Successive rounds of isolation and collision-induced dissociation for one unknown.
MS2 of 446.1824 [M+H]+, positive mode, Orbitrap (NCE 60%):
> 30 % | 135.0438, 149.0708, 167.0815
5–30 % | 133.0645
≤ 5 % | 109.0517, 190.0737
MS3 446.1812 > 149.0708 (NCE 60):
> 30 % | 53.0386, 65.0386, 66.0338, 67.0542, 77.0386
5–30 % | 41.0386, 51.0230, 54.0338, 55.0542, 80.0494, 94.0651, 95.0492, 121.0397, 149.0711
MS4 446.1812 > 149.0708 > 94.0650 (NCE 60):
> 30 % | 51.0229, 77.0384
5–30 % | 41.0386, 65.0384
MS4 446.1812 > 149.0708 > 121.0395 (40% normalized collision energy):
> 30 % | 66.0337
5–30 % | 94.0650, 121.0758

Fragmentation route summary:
C24H24N5O4+ -(C16H15N3O3)-> C8H9N2O+ -(C2HNO)-> C6H8N+
C24H24N5O4+ -(C16H15N3O3)-> C8H9N2O+ -(C2H4)-> C6H5N2O+
FORMULA	C24H23N5O4
SMILES	c1(-c2nnc(COc3ccc(NC(=O)c4n[nH]c5c4CCCC5)cc3)o2)ccc(OC)cc1
NAME	N-(4-{[5-(4-methoxyphenyl)-1,3,4-oxadiazol-2-yl]methoxy}phenyl)-4,5,6,7-tetrahydro-1H-indazole-3-carboxamide
